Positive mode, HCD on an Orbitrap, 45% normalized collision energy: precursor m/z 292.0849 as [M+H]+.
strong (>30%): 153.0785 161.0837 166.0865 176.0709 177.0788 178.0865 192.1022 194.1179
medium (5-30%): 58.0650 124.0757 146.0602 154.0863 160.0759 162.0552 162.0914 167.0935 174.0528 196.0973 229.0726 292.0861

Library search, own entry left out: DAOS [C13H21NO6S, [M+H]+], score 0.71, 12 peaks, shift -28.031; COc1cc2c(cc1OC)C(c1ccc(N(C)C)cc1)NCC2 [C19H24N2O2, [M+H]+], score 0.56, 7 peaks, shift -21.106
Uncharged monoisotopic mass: 291.0777
Formula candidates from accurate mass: C11H17NO6S (-0.1 ppm), C14H14ClN3O2 (+0.6 ppm), C11H15ClFN3O3 (-3.3 ppm), C8H15F2NO8 (+3.6 ppm), C10H12F3N5S (+3.7 ppm); 19 CHNOPSFCl formulas within 5 ppm
Elemental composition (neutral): C11H17NO6S
Elemental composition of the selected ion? C11H18NO6S+
Major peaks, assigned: 192.1022 C11H14NO2+; 176.0709 C10H10NO2+; 153.0785 C8H11NO2+
What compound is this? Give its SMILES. COc1cc(NCC(O)CS(=O)(=O)O)cc(OC)c1
